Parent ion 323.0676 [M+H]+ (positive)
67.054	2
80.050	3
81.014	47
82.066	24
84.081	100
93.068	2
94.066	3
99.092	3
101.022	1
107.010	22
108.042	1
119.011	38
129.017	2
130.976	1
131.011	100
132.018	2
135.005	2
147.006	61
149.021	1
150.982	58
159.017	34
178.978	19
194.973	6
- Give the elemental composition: C12H13F3N2O3S
- Structure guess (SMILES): S(=O)(=O)(NC1CCCCNC1=O)c1ccc(F)c(F)c1F
- MS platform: Bruker timsTOF Pro 2
- Energy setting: 60 eV
- Collision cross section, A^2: 163.5
